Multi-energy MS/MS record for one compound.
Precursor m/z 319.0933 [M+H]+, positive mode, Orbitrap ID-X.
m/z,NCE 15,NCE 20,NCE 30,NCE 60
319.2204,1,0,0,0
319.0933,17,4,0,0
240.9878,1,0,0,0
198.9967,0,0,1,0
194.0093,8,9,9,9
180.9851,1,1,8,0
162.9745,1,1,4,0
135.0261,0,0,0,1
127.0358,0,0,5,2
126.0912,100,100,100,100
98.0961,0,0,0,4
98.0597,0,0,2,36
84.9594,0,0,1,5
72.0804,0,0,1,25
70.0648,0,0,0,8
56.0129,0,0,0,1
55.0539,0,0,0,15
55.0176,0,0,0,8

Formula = C16H18N2OS2
Smiles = O=C(CCSc1nc(-c2ccccc2)cs1)N1CCCC1
